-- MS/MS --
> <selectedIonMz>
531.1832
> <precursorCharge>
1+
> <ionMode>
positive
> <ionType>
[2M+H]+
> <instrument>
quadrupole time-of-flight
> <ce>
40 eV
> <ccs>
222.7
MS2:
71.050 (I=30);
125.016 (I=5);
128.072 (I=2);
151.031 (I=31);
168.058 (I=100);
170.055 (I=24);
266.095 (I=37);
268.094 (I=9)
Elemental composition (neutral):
C14H16ClNO2
Putative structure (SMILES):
O=C(NC1CC1c1cccc(Cl)c1)C1CCCO1
